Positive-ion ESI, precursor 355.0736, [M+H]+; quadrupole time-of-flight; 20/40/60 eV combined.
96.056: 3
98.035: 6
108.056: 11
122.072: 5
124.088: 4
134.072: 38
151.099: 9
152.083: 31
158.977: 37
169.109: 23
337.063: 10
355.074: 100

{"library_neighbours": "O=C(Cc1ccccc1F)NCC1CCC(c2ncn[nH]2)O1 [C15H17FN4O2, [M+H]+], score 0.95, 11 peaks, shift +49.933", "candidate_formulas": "C17H16ClFO5 (-2.0 ppm), C10H12F6N2O5 (+3.6 ppm), C15H16Cl2N4O2 (+3.7 ppm), C9H13F6N4O2P (-4.8 ppm), C10H16Cl2F4N4O (+7.3 ppm); 139 CHNOPSFCl formulas within 10 ppm", "formula": "C15H16Cl2N4O2", "fragments": "169.109 C7H13N4O+, 158.977 C7H5Cl2+, 134.072 C7H8N3+", "rdbe": "9", "name": "2-(2,3-dichlorophenyl)-N-{[(2R,5S)-5-(1H-1,2,4-triazol-5-yl)oxolan-2-yl]methyl}acetamide", "smiles": "O=C(Cc1cccc(Cl)c1Cl)NCC1CCC(c2ncn[nH]2)O1"}
